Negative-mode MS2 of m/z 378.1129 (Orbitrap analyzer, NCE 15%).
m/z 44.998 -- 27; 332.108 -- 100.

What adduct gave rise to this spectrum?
[M+HCOO]-
Top-ranked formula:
C16H19N3O3S
Identify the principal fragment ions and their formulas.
332.108 C16H18N3O3S-
Precursor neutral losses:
CH2O2 (formic acid from the adduct) to 332.108
Structural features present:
amide, alcohol, benzene ring, piperidine, thiazole
Predicted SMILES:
c1cccc2sc(CCC(=O)N3CCC(O)(C(N)=O)CC3)nc12
